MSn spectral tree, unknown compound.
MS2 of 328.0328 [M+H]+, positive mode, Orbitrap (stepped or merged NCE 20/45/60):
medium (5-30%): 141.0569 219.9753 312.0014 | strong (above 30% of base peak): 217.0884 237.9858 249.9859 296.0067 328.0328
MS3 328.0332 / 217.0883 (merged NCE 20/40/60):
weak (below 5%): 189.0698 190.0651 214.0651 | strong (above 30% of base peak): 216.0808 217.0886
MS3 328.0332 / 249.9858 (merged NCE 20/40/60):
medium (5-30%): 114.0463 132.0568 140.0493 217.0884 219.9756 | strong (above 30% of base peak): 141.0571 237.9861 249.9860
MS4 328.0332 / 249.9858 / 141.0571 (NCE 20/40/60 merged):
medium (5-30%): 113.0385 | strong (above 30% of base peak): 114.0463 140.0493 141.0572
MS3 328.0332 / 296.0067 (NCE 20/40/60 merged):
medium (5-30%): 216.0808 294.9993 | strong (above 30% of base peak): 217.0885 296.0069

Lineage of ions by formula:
C17H15BrNO+, minus CH4BrO gives C16H11N+
C17H15BrNO+, minus C6H6 gives C11H9BrNO+, minus CH2BrO gives C10H7N+
C17H15BrNO+, minus CH4O gives C16H11BrN+
Which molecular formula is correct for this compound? C17H14BrNO
Canonical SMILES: COc1nc2cc(Br)ccc2cc1Cc1ccccc1
